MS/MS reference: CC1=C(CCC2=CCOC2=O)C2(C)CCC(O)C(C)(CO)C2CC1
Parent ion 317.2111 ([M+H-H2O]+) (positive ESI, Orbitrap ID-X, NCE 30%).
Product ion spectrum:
[107.0850,24] C8H11+
[109.1009,21] C8H13+
[111.0801,100] C7H11O+
[119.0854,20] C9H11+
[121.1006,31] C9H13+
[133.1011,29] C10H13+
[217.1224,30] C14H17O2+
[287.2010,26] C19H27O2+
